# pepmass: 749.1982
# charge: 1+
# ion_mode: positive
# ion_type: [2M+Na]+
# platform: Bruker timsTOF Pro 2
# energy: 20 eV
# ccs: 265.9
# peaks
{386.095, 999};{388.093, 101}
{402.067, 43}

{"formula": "C20H17N3O2S", "precursor_ion": "C40H34N6NaO4S2+", "rdbe": "14"}
